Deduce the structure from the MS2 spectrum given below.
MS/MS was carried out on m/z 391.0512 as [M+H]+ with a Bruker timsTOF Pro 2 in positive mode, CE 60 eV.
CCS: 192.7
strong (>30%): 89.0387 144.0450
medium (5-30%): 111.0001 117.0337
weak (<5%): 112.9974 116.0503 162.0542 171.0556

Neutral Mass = 390.0441
Formula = C18H15ClN2O4S
Smiles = [nH]1c(C(=O)NCCS(=O)(=O)c2ccc(Cl)cc2)cc2ccccc2c1=O
